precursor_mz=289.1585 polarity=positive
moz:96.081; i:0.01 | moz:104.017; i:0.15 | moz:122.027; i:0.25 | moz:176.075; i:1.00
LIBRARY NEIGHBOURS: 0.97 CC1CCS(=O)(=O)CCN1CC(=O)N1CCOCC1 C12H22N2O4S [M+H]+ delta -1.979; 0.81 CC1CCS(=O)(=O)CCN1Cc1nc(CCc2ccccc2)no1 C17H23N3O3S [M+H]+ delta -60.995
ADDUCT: [M+H]+
NEUTRAL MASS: 288.1508
CANDIDATE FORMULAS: C13H24N2O3S (+1.6 ppm), C9H23F2N4O2P (-5.0 ppm), C10H22F2N2O5 (+5.4 ppm), C13H21FN2O4 (+9.3 ppm); 18 CHNOPSFCl formulas within 10 ppm
FORMULA: C13H24N2O3S
FRAGMENTS: 176.075 C7H14NO2S+, 122.027 C3H8NO2S+, 104.017 C3H6NOS+
SMILES: CC1CCS(=O)(=O)CCN1CC(=O)NCC1CCC1
INSTRUMENT: Bruker timsTOF Pro 2
COLLISION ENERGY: 40 eV
CCS: 170.8
